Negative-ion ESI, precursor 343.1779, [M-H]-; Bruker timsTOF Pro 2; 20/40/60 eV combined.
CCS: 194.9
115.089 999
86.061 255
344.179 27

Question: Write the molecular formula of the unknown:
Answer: C18H24N4O3
Question: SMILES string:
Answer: Cc1ccc(-c2nc(CCNC(=O)NCC(C)(C)C(N)=O)co2)cc1
